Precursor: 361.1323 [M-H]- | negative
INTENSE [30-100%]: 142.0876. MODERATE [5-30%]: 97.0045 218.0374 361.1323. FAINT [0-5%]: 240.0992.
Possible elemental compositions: C17H19FN4O4 (+1.5 ppm), C15H24F2N4S2 (-4.1 ppm), C13H27FO8S (-4.1 ppm), C15H27ClN4S2 (+8.3 ppm); 96 CHNOPSFCl formulas within 10 ppm
Molecular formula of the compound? C17H19FN4O4
Ion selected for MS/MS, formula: C17H18FN4O4-
Which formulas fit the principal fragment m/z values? 218.0374 C10H5FN3O2-; 142.0876 C7H12NO2-
functional_groups: carboxylic acid, urea, benzene ring, piperidine, aryl fluoride
Structural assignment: O=C(O)CC1CCCN(C(=O)NCc2nc(-c3cccc(F)c3)no2)C1
Instrument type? Bruker timsTOF Pro 2
CE: stepped 20/40/60 eV
Collision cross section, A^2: 190.0
